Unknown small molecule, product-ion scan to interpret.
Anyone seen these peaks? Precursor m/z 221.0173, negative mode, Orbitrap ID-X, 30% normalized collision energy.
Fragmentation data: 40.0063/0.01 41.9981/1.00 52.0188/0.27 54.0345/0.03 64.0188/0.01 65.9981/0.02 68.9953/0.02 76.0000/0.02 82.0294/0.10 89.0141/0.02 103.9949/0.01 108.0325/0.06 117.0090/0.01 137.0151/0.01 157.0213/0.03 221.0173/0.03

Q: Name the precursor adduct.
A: [M-H]-
Q: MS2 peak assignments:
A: 157.0213 C6H3F2N2O-, 108.0325 C5H4N2O-
Q: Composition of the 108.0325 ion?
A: C5H4N2O-
Q: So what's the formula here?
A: C7H5F3N2O3
Q: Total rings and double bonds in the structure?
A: 5
Q: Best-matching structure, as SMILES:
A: O=C(O)C1CC1c1nc(C(F)(F)F)no1
